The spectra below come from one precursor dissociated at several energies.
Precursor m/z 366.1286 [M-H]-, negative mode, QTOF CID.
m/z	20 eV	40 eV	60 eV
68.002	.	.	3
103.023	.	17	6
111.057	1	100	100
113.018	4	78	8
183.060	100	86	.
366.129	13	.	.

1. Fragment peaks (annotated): 183.060 C8H11N2OS-; 113.018 C4H5N2S-
2. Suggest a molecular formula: C20H21N3O2S
3. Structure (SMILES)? CC(C)C(=O)Nc1nc(CC(=O)Nc2c(C)ccc3ccccc23)cs1
